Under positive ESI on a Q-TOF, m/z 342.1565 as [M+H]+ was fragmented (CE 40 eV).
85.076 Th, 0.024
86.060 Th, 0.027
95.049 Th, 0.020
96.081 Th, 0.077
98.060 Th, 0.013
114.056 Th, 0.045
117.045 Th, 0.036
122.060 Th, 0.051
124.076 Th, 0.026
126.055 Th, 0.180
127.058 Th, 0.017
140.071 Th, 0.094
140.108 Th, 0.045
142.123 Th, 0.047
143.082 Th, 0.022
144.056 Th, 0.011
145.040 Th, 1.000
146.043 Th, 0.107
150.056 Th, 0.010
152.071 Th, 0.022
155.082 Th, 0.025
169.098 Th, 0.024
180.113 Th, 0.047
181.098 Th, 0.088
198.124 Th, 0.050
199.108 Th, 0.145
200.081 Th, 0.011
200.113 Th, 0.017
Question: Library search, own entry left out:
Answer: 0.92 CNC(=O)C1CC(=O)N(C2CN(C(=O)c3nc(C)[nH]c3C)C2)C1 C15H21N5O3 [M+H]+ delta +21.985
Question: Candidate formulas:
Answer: C17H19N5O3 (+1.3 ppm), C12H20ClN9O (+3.8 ppm), C15H16FN9 (-6.0 ppm), C10H24FN7OS2 (+7.2 ppm); 44 CHNOPSFCl formulas within 10 ppm
Question: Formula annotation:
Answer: C17H19N5O3
Question: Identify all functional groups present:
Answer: amide, lactam, pyridine
Question: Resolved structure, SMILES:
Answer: CNC(=O)C1CC(=O)N(C2CN(C(=O)c3c[nH]c4cccnc34)C2)C1
